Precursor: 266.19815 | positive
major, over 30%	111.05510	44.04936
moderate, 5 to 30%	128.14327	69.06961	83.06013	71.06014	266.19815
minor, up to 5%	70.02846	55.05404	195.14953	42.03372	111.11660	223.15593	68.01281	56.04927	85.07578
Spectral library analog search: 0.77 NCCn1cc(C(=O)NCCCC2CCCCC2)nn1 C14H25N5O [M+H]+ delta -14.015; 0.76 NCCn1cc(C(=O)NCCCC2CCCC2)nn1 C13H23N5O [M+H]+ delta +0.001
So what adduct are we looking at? [M+H]+
Provide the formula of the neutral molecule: C13H23N5O
Peak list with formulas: 128.14327 C8H18N+; 69.06961 C5H9+; 44.04936 C2H6N+
List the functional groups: amide; primary amine
Top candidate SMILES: NCCn1cc(C(=O)NCCC2CCCCC2)nn1
MS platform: Orbitrap ID-X
CE: NCE 20/30/60 merged
